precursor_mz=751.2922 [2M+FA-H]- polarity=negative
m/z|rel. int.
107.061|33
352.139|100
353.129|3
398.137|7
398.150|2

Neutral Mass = 353.1463
Formula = C16H18F3N5O
Fragments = 352.139 C16H17F3N5O-, 107.061 C6H7N2-
Smiles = c1cc(NC(=O)NCC2CCc3nc(C(F)(F)F)cn3C2)cc(C)n1
Instrument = Bruker timsTOF Pro 2
Collision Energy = 40 eV
Ccs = 261.1
